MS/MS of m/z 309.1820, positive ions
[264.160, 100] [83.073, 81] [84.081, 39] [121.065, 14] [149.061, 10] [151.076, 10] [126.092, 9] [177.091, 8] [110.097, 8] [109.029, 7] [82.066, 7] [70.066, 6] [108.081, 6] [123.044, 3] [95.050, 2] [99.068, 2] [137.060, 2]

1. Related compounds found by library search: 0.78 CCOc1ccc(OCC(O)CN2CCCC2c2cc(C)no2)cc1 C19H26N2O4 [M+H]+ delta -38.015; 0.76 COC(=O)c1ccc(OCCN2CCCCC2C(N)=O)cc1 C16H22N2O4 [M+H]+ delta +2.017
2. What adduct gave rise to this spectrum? [M+H]+
3. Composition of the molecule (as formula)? C16H24N2O4
4. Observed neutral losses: CH3NO (formamide (or NH3 + CO)) to 264.160
5. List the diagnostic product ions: 70.066 = pyrrolinium (proline/pyrrolidine immonium)
6. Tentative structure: CCOc1ccc(OCC(O)CN2CCCC2C(N)=O)cc1
7. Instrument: Bruker timsTOF Pro 2
8. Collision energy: 40 eV
9. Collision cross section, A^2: 178.4
